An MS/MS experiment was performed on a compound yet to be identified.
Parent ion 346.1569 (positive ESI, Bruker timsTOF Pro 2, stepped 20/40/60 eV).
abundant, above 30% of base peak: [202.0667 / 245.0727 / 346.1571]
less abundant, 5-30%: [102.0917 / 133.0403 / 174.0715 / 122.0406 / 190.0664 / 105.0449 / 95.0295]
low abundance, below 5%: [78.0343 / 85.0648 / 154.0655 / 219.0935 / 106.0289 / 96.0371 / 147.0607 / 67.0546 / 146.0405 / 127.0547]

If [M+H]+ is correct, the neutral compound is 346.1569 - 1.0073 = 345.1496 Da.
With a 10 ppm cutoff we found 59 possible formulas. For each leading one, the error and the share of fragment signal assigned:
C9H22F2N7O3P +1.9 ppm, 85%
C12H28ClN3O4S +2.1 ppm, 81%
C18H20FN3O3 +2.2 ppm, 100%
C11H28N3O5PS +2.6 ppm, 82%
The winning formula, C18H20FN3O3, shows a +2.2 ppm deviation and RDBE 10.
Top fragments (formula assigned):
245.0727 C13H10FN2O2+, loss of C5H11NO
202.0667 C12H9FNO+, loss of C6H12N2O2
190.0664 C11H9FNO+, loss of C7H12N2O2
174.0715 C11H9FN+, loss of C7H12N2O3
102.0917 C5H12NO+, loss of C13H9FN2O2
Fragment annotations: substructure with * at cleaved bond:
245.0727 *C(=O)NCc1ccc(Oc2ccc(F)cc2)nc1
202.0667 *Cc1ccc(Oc2ccc(F)cc2)nc1
190.0664 *c1ccc(Oc2ccc(F)cc2)nc1
102.0917 *NCC1CCOC1
So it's O=C(NCc1ccc(Oc2ccc(F)cc2)nc1)NCC1CCOC1, which fits C18H20FN3O3.
